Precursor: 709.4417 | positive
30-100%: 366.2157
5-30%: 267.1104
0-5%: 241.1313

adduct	[2M+Na]+
formula	C20H29N3O2
fragments	366.2157 C20H29N3NaO2+, 267.1104 C14H16N2NaO2+, 241.1313 C13H18N2NaO+
smiles	O=C(NCCC(=O)N1CCCC1c1ccccc1)NC1CCCCC1
name	1-cyclohexyl-3-[3-oxo-3-(2-phenylpyrrolidin-1-yl)propyl]urea
instrument	Bruker timsTOF Pro 2
collision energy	60 eV
ccs	271.2
